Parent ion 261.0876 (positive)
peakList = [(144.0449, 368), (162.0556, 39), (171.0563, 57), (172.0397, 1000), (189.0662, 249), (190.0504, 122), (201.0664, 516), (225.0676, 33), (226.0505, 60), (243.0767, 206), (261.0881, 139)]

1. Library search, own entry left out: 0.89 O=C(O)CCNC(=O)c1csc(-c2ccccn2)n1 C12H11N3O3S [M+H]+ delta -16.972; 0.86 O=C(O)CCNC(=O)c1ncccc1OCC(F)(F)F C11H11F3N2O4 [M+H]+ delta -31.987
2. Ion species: [M+H]+
3. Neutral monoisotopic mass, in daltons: 260.0797
4. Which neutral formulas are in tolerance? C13H12N2O4 (+2.4 ppm), C14H8N6 (-2.8 ppm), C11H17O5P (-4.0 ppm); 29 CHNOPSFCl formulas within 10 ppm
5. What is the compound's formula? C13H12N2O4
6. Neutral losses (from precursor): H2O (water) to 243.0767; H4O2 (two waters) to 225.0676; C2H4O2 (acetic acid) to 201.0664
7. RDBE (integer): 9
8. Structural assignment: C(CC(=O)O)NC(=O)c1cc2ccccc2c(=O)[nH]1
9. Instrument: Bruker timsTOF Pro 2
10. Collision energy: 20 eV
11. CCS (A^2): 158.1
